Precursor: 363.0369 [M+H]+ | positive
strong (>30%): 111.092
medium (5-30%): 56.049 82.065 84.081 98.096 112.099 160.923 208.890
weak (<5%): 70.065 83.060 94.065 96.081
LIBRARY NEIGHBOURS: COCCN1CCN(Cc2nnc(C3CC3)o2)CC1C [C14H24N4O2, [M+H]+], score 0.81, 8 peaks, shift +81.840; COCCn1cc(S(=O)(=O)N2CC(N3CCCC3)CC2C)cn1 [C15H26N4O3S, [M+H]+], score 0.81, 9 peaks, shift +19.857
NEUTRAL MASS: 362.0300
FORMULA: C13H19BrN2O3S
FRAGMENTS: 112.099 C6H12N2+, 111.092 C6H11N2+, 98.096 C6H12N+, 84.081 C5H10N+, 56.049 C3H6N+
SMILES: CC1CC(N2CCCC2)CN1S(=O)(=O)c1occc1Br
INSTRUMENT: Orbitrap ID-X
COLLISION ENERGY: 60% (normalized)
